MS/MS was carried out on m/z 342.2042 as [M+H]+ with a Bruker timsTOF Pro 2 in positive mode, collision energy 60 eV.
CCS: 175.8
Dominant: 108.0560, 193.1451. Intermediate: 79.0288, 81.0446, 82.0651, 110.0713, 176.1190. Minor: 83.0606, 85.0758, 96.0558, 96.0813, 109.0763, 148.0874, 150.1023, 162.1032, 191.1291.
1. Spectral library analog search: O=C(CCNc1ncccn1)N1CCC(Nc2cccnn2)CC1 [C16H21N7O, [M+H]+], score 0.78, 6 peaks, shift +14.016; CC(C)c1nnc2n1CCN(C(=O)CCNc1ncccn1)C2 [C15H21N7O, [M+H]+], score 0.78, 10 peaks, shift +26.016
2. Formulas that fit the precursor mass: C17H23N7O (+1.5 ppm), C13H28FN3O6 (+2.1 ppm), C13H29ClFN5O2 (-7.2 ppm), C14H27N7OS (-8.4 ppm), C16H30F3NOS (-9.1 ppm); 32 CHNOPSFCl formulas within 10 ppm
3. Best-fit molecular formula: C17H23N7O
4. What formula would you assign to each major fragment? 193.1451 C10H17N4+, 110.0713 C5H8N3+, 108.0560 C5H6N3+
5. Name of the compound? 3-[(pyrimidin-2-yl)amino]-1-(4-{5H,6H,7H-pyrrolo[2,1-c][1,2,4]triazol-3-yl}piperidin-1-yl)propan-1-one
6. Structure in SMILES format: O=C(CCNc1ncccn1)N1CCC(c2nnc3n2CCC3)CC1
